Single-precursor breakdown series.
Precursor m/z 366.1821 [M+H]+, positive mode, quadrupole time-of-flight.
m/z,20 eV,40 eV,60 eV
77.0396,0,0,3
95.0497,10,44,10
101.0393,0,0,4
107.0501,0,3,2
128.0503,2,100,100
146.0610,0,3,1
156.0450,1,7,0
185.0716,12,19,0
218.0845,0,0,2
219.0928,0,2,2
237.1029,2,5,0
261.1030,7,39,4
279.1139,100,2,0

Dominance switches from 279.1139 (C17H15N2O2+) to 128.0503 (C9H6N+) across the collision energy range.
{"formula": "C21H23N3O3", "smiles": "c1(C)ccc(C(CNC(=O)c2ccc3ccccc3n2)N2CCOCC2)o1", "name": "N-[2-(5-methylfuran-2-yl)-2-(morpholin-4-yl)ethyl]quinoline-2-carboxamide"}
